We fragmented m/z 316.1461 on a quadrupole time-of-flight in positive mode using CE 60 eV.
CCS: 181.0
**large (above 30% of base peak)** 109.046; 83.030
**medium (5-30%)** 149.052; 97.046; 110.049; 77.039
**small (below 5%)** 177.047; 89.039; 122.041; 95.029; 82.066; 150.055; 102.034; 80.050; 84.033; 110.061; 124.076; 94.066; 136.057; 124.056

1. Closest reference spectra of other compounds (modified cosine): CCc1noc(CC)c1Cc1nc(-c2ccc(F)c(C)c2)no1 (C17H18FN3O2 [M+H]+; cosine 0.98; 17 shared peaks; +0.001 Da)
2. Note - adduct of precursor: [M+H]+
3. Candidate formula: C17H18FN3O2
4. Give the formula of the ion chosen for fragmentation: C17H19FN3O2+
5. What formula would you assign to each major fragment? 149.052 C8H6FN2+; 109.046 C7H6F+; 97.046 C6H6F+
6. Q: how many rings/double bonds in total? 10
7. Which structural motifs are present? benzene ring, aryl fluoride
8. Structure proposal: CCc1noc(CC)c1Cc1nc(-c2ccc(C)c(F)c2)no1
